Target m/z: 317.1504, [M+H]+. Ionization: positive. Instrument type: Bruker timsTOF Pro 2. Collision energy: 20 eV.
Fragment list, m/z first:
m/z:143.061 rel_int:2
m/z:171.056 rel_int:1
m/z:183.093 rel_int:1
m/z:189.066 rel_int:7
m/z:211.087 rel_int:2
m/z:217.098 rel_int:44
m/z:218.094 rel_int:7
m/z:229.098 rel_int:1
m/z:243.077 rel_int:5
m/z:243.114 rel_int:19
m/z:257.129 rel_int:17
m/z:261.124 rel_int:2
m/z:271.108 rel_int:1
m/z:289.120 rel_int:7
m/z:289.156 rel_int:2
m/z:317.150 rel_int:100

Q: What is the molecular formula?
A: C17H20N2O4
Q: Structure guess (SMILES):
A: CCOC(=O)c1cc(NC(=O)C(CC)OC)c2ccccc2n1
